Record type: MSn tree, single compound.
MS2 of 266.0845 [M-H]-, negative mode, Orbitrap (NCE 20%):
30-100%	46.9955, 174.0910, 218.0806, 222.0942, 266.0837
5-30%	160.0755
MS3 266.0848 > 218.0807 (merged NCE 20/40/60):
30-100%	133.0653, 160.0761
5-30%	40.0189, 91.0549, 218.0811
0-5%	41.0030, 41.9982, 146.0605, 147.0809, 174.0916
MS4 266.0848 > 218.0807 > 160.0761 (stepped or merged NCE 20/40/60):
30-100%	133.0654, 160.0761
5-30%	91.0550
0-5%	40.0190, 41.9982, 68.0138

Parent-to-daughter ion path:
C13H16NO3S- -(CH4S)-> C12H12NO3- -(C2H2O2)-> C10H10NO-
1. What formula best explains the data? C13H17NO3S
2. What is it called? methyl-N-(4-methylbenzoyl)homocysteine
3. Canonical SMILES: CSCCC(NC(=O)c1ccc(C)cc1)C(=O)O
